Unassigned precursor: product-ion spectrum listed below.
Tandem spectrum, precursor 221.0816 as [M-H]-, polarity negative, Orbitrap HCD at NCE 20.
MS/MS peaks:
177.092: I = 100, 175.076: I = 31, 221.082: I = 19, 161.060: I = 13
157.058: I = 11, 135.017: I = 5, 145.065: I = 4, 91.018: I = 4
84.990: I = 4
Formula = C12H14O4
Smiles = O=C(O)C1(c2ccc(O)cc2)CCOCC1
